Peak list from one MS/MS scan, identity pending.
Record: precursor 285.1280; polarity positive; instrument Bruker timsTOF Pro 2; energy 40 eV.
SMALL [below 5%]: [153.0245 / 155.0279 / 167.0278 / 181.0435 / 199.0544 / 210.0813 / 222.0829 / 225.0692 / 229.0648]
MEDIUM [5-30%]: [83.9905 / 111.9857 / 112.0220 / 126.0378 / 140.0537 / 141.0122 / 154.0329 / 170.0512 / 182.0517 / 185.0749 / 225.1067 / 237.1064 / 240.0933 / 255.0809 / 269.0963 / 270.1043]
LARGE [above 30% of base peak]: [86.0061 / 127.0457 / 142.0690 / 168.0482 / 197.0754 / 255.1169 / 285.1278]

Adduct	[M+H]+
Formula	C13H20N2O3S
Smiles	CC(C)(C)c1ncc(C(=O)NCC2(CO)COC2)s1
